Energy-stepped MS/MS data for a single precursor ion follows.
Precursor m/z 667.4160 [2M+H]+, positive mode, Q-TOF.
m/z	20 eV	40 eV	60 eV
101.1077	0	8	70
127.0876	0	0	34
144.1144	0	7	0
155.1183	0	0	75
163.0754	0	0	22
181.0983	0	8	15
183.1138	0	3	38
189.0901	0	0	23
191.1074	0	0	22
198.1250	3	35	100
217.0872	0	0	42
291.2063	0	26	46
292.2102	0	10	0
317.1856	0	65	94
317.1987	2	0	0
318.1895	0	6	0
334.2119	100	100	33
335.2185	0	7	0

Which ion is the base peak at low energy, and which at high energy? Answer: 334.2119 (C18H28N3O3+) and 198.1250 (C9H16N3O2+), respectively.
Question: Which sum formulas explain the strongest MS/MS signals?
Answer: 334.2119 C18H28N3O3+; 317.1856 C18H25N2O3+; 291.2063 C17H27N2O2+; 198.1250 C9H16N3O2+; 191.1074 C12H15O2+; 189.0901 C12H13O2+; 183.1138 C9H15N2O2+; 181.0983 C9H13N2O2+
Question: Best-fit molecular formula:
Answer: C18H27N3O3
Question: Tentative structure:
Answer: Cc1cc(C)c(C)c(OCCC(=O)N2CCCN(C(N)=O)CC2)c1
